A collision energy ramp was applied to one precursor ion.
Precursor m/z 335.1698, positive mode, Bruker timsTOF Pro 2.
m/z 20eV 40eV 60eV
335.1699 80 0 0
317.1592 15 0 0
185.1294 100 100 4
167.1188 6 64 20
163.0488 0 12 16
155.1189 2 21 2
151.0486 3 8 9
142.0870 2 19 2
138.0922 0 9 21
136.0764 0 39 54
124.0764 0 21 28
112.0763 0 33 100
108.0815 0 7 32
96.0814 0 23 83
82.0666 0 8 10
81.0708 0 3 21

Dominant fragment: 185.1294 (C9H17N2O2+) at low energy, 112.0763 (C6H10NO+) at high energy.
Adduct	[M+H]+
Formula	C14H21F3N4O2
Name	2-(3-hydroxy-1-{[1-(2,2,2-trifluoroethyl)-1H-imidazol-2-yl]methyl}piperidin-3-yl)-N-methylacetamide
Smiles	CNC(=O)CC1(O)CCCN(Cc2nccn2CC(F)(F)F)C1
